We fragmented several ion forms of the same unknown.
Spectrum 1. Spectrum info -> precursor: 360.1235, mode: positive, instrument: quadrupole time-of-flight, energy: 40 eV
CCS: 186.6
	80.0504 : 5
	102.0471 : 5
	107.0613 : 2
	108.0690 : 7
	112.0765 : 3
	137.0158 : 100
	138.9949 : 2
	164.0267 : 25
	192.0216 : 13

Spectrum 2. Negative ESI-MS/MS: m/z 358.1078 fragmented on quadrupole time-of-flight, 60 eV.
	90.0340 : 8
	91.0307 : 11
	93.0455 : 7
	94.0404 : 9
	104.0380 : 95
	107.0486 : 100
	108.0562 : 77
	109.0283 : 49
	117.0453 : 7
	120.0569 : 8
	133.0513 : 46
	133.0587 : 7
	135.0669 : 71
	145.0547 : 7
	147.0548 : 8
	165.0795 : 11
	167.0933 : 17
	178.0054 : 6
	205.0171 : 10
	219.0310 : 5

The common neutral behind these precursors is 359.1162 from 360.1235 as [M+H]+, 359.1151 from 358.1078 as [M-H]-.
Formula	C17H18ClN5O2
Fragments	from the [M+H]+ precursor, 192.0216 C10H7ClNO+, 164.0267 C9H7ClN+, 108.0690 C6H8N2+, 80.0504 C5H6N+
Smiles	COC1CN(Cc2coc(-c3cccc(Cl)c3)n2)CC1c1c[nH]nn1
